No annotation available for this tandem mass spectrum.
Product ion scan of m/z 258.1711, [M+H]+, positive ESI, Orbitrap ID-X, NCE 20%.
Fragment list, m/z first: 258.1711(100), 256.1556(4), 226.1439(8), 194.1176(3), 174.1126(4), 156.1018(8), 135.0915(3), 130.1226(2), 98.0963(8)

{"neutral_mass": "257.1640", "formula": "C14H19N5", "smiles": "Cc1cnc(C)c(N2CCC(c3ncc[nH]3)CC2)n1"}
